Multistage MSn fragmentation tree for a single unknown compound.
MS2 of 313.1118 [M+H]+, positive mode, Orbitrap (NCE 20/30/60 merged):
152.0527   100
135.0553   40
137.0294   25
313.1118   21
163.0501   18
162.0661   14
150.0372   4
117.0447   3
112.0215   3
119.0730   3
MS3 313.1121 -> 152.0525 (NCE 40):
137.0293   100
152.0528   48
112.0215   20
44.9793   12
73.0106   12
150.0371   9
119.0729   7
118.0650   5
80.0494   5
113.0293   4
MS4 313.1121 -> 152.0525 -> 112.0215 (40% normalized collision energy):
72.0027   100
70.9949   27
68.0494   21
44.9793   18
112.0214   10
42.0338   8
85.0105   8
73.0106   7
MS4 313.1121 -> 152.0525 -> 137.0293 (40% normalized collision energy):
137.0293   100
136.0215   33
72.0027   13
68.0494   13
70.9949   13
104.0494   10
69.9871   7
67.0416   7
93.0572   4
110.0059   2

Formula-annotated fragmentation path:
C16H17N4OS+ -(C8H7N3O)-> C8H10NS+ -(C3H4)-> C5H6NS+
C16H17N4OS+ -(C8H7N3O)-> C8H10NS+ -(CH3)-> C7H7NS+
formula: C16H16N4OS
smiles: Cc1csc(C2CCCN2C(=O)c2ccc3cc[nH]c3n2)n1
